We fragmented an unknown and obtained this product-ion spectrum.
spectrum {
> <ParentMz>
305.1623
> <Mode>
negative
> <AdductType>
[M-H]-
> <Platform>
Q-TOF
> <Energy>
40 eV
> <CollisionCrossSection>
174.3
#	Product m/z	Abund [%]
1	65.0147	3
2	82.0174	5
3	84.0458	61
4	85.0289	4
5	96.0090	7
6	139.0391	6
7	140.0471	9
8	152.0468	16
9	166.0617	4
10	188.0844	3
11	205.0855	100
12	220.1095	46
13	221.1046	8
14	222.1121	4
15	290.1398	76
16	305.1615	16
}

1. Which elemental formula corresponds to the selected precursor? C15H21N4O3-
2. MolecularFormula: C15H22N4O3
3. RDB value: 7
4. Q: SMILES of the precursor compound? COc1cc(C(=O)N2CCCCC(NC(=O)C3CC3)C2)n[nH]1
5. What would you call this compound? N-[(3S)-1-(5-methoxy-1H-pyrazole-3-carbonyl)azepan-3-yl]cyclopropanecarboxamide
